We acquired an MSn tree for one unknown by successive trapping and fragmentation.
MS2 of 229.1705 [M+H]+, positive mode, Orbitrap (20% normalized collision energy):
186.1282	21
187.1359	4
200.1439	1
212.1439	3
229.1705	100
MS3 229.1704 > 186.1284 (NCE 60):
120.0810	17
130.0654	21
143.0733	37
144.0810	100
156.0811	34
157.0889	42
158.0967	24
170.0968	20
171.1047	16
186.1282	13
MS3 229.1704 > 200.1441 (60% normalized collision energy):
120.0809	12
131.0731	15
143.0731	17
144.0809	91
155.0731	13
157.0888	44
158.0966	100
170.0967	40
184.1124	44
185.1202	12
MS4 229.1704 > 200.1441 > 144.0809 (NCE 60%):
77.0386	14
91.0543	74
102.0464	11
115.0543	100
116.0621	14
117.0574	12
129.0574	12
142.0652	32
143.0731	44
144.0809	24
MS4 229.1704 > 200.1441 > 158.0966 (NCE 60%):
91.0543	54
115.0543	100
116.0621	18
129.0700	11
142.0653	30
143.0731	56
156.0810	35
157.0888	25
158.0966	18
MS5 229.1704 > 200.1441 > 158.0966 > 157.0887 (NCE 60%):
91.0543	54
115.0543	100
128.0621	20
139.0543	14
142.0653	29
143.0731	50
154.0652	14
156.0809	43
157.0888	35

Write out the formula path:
C15H21N2+ -(C2H5N)-> C13H16N+
C15H21N2+ -(CH3N)-> C14H18N+ -(C4H8)-> C10H10N+
C15H21N2+ -(CH3N)-> C14H18N+ -(C3H6)-> C11H12N+ -(H)-> C11H11N+
- Give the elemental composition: C15H20N2
- Any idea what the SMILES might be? c1cc2c3c(c1)C1CCCC1CN3CCNC2
- What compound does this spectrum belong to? Vabicaserin
